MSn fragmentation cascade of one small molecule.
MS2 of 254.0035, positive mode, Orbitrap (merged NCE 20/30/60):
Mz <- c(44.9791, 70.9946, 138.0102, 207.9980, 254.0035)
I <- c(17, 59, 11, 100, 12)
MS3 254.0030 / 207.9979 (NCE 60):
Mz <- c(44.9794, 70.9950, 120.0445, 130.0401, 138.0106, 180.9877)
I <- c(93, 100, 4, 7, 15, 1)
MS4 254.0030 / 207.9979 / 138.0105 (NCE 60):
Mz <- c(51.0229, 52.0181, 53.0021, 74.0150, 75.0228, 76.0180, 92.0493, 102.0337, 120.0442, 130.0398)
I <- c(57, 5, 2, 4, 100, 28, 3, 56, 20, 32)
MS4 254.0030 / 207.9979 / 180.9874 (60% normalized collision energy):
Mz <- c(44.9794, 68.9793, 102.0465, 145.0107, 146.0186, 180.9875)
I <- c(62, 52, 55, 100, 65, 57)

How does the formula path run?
C11H9ClNO2S+, minus CH2O2 gives C10H7ClNS+, minus CHN gives C9H6ClS+
ADDUCT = [M+H]+
FORMULA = C11H8ClNO2S
SMILES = O=C(O)Cc1csc(-c2ccccc2Cl)n1
